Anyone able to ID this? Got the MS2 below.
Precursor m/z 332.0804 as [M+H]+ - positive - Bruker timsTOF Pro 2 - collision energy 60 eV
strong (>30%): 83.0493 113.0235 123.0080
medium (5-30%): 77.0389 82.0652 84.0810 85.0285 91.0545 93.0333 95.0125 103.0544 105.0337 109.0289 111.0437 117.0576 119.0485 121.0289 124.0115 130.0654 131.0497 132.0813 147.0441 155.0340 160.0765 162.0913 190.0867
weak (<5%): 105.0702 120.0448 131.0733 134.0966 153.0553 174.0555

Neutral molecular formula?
C13H17NO7S
Structure, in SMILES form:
COC(=O)c1cc(S(=O)(=O)N2CCCC(C(=O)O)C2)oc1C
